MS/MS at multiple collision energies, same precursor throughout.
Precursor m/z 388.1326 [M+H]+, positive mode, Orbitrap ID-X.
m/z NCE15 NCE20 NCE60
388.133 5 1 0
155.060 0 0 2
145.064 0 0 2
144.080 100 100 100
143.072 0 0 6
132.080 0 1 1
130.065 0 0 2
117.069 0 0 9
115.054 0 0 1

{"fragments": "144.080 C10H10N+", "formula": "C19H21N3O4S", "smiles": "COc1ccc(S(=O)(=O)NCCc2c[nH]c3ccccc23)cc1NC(C)=O"}
